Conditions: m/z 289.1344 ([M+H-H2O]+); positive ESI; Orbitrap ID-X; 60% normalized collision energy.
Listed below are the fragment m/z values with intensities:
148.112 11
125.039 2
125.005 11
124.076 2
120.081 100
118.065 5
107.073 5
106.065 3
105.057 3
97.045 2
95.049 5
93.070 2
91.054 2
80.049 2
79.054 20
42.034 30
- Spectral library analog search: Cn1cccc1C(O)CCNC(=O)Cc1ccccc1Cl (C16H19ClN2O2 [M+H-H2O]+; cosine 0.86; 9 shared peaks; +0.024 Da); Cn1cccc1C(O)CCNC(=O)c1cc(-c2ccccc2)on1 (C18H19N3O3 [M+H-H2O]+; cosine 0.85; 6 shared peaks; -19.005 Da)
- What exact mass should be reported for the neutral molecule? 306.1380
- Formulas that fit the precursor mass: C16H19FN2O3 (-0.9 ppm), C7H21F2N6O3P (-1.3 ppm), C12H23F4O2P (+1.7 ppm), C18H23ClO2 (-3.2 ppm), C9H16F2N8O2 (+4.1 ppm); 20 CHNOPSFCl formulas within 5 ppm
- So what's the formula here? C16H19FN2O3
- Molecular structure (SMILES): Cn1cccc1C(O)CCNC(=O)COc1ccccc1F
